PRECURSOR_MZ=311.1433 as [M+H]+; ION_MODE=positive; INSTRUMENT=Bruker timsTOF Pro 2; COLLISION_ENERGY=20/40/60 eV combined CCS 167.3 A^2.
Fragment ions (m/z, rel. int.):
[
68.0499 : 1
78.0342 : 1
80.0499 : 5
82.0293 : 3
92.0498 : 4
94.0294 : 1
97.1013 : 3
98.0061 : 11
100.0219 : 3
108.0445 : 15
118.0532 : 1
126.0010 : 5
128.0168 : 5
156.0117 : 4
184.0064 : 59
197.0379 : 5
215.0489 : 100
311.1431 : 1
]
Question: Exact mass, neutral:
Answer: 310.1351
Question: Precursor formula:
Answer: C15H23N2O3S+
Question: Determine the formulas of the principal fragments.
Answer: 215.0489 C8H11N2O3S+; 184.0064 C7H6NO3S+; 108.0445 C6H6NO+
Question: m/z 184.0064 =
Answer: C7H6NO3S+
Question: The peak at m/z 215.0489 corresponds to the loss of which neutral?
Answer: C7H12
Question: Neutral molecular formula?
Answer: C15H22N2O3S
Question: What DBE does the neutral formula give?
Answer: 6
Question: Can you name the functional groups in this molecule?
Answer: amide; pyridine
Question: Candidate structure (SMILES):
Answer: CN(C(=O)c1ncccc1S(C)(=O)=O)C1CCCCCC1
Question: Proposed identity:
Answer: N-cycloheptyl-3-methanesulfonyl-N-methylpyridine-2-carboxamide
